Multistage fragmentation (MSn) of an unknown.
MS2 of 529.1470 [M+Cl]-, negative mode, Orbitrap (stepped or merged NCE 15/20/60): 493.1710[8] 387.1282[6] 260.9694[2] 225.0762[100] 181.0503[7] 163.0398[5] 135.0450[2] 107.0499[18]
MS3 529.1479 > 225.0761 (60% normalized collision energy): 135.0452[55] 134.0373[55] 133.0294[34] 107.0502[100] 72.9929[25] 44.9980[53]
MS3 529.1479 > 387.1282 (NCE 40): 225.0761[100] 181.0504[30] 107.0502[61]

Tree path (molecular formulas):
C24H30ClO11- -(C13H17ClO6)-> C11H13O5-
C24H30ClO11- -(C7H7ClO)-> C17H23O10-
- Identify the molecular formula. C24H30O11
- Which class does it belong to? Organic oxygen compounds > Organooxygen compounds > Carbohydrates and carbohydrate conjugates
- Compound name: challenge-204
- Proposed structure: C1(CO)OC(Oc2ccc(COC(=O)C(O)(Cc3ccc(O)cc3)C(C)O)cc2)C(O)C(O)C1O
